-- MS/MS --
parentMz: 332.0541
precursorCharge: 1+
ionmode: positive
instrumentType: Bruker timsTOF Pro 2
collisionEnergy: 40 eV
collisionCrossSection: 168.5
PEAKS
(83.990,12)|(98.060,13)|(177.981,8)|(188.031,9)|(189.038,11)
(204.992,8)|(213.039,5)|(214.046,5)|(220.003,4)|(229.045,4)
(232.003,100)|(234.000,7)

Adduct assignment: [M+H]+
exact_mass_neutral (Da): 331.0463
Which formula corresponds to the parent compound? C10H8F3N7OS
Which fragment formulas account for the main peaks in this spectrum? 189.038 C6H4F3N4+
Give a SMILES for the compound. COCc1nnc(Sc2cc(C(F)(F)F)nc3ncnn23)[nH]1
